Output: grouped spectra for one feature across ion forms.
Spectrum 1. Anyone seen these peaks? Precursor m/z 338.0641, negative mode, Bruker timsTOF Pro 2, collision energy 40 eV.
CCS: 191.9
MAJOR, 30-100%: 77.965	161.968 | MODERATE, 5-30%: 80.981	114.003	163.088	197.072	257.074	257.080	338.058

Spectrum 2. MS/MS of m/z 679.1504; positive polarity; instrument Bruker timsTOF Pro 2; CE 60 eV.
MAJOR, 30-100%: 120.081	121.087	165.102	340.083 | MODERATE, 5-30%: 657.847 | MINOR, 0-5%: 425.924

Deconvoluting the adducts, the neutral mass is 339.0714 from 338.0641 as [M-H]-; 339.0716 from 679.1504 as [2M+H]+.
{"formula": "C14H17N3O3S2", "fragments": "from the [2M+H]+ precursor, 165.102 C9H13N2O+, 120.081 C8H10N+", "smiles": "CN(C)c1ccc(C(=O)NCc2ccc(S(N)(=O)=O)s2)cc1"}
